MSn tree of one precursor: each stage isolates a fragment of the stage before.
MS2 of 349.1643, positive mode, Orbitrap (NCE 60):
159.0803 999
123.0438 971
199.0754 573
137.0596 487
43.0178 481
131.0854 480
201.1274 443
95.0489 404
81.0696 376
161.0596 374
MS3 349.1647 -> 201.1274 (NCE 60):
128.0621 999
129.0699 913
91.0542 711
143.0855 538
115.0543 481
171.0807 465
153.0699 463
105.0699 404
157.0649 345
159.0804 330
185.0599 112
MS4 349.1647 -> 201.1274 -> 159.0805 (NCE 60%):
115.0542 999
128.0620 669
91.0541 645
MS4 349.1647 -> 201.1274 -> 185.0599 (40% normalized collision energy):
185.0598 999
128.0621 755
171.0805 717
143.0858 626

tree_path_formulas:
C19H25O6+ -(C5H8O5)-> C14H17O+ -(C3H6)-> C11H11O+
Ionization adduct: [M+H]+. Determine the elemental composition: C19H24O6. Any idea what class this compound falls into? Prenol lipids / Sesquiterpenoids. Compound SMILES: CC(=O)OC1CCC(C)C2(C)C(OC(C)=O)c3c(C)coc3C(=O)C12.
